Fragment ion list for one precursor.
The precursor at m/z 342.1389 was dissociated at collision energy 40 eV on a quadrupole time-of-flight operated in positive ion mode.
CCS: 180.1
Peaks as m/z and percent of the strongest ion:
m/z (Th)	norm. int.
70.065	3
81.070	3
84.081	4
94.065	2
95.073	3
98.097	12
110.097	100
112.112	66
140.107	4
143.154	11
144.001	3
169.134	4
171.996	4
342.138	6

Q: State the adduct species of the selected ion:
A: [M+H]+
Q: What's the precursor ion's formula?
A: C16H22ClFN3O2+
Q: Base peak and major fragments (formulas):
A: 169.134 C9H17N2O+, 143.154 C8H19N2+, 112.112 C7H14N+, 110.097 C7H12N+, 98.097 C6H12N+
Q: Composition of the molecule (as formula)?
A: C16H21ClFN3O2
Q: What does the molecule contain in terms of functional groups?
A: amide, tertiary amine, benzene ring, piperidine, aryl fluoride, aryl chloride
Q: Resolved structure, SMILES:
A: C1CC(CN(C)C(=O)C(=O)Nc2cccc(Cl)c2F)CN(C)C1
